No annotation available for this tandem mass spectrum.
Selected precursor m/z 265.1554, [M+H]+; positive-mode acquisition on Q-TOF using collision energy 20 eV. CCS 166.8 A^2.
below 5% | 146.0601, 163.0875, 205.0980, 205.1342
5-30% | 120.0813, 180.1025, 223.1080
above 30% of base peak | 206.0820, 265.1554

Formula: C14H20N2O3
Smiles: c1(C(=O)NC(C)C)ccc(NCC(=O)OC)c(C)c1
